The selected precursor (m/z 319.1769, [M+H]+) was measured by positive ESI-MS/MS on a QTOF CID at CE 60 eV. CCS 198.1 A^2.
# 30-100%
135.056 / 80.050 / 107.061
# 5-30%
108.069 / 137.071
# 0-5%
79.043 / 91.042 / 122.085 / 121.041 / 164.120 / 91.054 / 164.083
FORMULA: C16H22N4O3
GROUPS: amide, aniline nitrogen, pyridine, piperazine
SMILES: CNc1ccc(C(=O)N2CCN(C(=O)C3CCCO3)CC2)cn1
NAME: N-methyl-5-[4-(oxolane-2-carbonyl)piperazine-1-carbonyl]pyridin-2-amine
